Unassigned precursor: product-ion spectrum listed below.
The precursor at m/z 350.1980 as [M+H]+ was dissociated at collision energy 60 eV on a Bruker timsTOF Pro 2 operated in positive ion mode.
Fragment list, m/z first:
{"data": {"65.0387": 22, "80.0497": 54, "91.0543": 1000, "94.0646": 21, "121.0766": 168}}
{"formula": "C20H23N5O", "smiles": "CC(NC(=O)N(C)Cc1ccncc1)c1cnn(Cc2ccccc2)c1"}
